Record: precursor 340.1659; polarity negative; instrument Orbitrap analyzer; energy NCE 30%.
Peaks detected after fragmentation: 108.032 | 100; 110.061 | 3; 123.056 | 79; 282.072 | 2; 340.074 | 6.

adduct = [M-H]-
neutral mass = 341.1739
formula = C19H23N3O3
fragments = 123.056 C6H7N2O-; 110.061 C6H8NO-; 108.032 C5H4N2O-
smiles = COc1ccc(NC(=O)NC(CC2CCOC2)c2ccccc2)cn1
